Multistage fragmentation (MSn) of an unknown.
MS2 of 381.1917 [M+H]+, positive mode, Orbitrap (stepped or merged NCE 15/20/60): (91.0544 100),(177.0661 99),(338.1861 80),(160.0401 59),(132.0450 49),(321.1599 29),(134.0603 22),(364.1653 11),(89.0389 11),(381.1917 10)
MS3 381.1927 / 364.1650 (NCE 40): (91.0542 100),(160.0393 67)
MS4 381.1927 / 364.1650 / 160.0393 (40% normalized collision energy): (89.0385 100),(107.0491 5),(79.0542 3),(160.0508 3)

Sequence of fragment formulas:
C21H25N4O3+, minus H3N gives C21H22N3O3+, minus C12H16N2O gives C9H6NO2+
Formula	C21H24N4O3
Smiles	NC(=O)NCc1ccc(C(=O)NCC2CC(=O)N(Cc3ccccc3)C2)cc1
